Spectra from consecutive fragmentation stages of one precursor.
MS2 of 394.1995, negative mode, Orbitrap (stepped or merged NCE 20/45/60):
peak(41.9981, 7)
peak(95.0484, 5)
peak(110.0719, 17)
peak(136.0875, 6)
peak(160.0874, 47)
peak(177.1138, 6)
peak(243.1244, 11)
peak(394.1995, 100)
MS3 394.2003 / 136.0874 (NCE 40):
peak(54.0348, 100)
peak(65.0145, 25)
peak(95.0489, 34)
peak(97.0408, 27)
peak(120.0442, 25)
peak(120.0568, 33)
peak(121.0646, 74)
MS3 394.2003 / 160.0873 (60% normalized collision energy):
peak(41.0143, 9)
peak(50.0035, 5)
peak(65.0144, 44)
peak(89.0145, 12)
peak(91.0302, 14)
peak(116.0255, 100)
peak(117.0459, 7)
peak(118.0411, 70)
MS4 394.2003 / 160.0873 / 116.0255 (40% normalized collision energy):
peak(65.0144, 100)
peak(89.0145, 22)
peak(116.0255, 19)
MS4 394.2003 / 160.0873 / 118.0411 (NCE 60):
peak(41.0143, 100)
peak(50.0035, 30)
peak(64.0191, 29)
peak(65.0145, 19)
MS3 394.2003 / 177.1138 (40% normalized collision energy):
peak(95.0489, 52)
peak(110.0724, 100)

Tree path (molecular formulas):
C20H24N7O2-, minus C13H14N4O2 gives C7H10N3-
C20H24N7O2-, minus C11H14N4O2 gives C9H10N3-, minus C3H8 gives C6H2N3-
C20H24N7O2-, minus C11H14N4O2 gives C9H10N3-, minus C3H6 gives C6H4N3-
C20H24N7O2-, minus C11H11N3O2 gives C9H13N4-
Question: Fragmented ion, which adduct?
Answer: [M-H]-
Question: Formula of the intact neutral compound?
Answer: C20H25N7O2
Question: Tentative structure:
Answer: Cc1cc(N2CCCC(NC(=O)c3cnc4c(cnn4C(C)C)c3)C2=O)n(C)n1
